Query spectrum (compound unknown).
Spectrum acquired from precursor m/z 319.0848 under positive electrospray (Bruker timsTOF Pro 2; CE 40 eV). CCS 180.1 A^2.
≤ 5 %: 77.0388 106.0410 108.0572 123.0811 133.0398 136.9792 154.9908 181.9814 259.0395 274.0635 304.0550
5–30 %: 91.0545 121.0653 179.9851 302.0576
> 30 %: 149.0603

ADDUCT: [M+H]+
FORMULA: C16H15ClN2O3
SMILES: COc1cc(C(=O)Nc2ccc(Cl)c(C(N)=O)c2)ccc1C
